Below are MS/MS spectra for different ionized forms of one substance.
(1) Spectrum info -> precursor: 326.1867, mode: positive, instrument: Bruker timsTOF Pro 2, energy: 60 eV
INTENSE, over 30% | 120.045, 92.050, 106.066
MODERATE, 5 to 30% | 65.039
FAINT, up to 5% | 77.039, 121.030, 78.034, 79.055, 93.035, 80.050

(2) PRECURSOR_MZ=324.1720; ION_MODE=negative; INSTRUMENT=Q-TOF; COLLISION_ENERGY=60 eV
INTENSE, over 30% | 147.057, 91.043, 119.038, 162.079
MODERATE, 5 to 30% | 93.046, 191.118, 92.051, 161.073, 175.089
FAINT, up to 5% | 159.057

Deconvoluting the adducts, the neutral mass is 325.1794 from 326.1867 as [M+H]+; 325.1793 from 324.1720 as [M-H]-.
{"formula": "C19H23N3O2", "fragments": "from the [M-H]- precursor, 191.118 C11H15N2O-; 162.079 C9H10N2O-; 147.057 C8H7N2O-; 119.038 C7H5NO-; 91.043 C6H5N-", "smiles": "CCN(CC)C(=O)c1ccc(NC(=O)CCc2ccncc2)cc1", "name": "N,N-diethyl-4-[3-(pyridin-4-yl)propanamido]benzamide"}
